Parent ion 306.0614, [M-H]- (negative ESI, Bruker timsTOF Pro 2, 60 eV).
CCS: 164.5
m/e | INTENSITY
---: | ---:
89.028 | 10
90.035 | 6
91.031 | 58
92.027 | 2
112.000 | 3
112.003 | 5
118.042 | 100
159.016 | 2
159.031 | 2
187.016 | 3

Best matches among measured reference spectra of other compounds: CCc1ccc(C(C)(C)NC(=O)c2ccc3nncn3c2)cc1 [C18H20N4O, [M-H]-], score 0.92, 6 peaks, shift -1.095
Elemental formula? C13H8F3N5O
Proposed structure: O=C(Nc1cc(C(F)(F)F)ccn1)c1ccc2nncn2c1
